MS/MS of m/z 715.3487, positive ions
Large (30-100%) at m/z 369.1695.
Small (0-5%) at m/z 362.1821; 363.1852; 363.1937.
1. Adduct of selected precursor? [2M+Na]+
2. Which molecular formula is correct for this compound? C21H22N4O
3. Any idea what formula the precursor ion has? C42H44N8NaO2+
4. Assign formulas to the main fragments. 369.1695 C21H22N4NaO+
5. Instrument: Bruker timsTOF Pro 2
6. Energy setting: 40 eV
7. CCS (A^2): 283.4
